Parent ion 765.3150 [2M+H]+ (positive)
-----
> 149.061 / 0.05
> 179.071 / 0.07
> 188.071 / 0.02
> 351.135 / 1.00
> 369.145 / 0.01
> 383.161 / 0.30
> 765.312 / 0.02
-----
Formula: C21H22N2O5
Precursor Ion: C42H45N4O10+
Fragments: 383.161 C21H23N2O5+, 351.135 C20H19N2O4+, 179.071 C10H11O3+
Groups: ester; amide; lactam; methoxy; benzene ring
Smiles: COC(=O)c1cc(CNC(=O)c2cccc(N3CCCC3=O)c2)ccc1OC
Name: methyl 2-methoxy-5-({[3-(2-oxopyrrolidin-1-yl)phenyl]formamido}methyl)benzoate
Instrument: Bruker timsTOF Pro 2
Collision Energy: 20/40/60 eV combined
Ccs: 257.3
